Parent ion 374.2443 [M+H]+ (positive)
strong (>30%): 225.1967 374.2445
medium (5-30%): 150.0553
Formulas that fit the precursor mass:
C21H31N3O3 (+1.3 ppm), C16H32ClN7O (+3.6 ppm), C19H28FN7 (-5.4 ppm), C13H32FN5O6 (+9.0 ppm); 29 CHNOPSFCl formulas within 10 ppm
Suggest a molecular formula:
C21H31N3O3
Contained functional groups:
amide; methoxy; pyridine; piperidine
Suggested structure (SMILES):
COc1ccc(CC(=O)N2CCC(C3CCCCCN3C(C)=O)CC2)nc1
MS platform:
Bruker timsTOF Pro 2
CE:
20 eV
CCS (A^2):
186.9
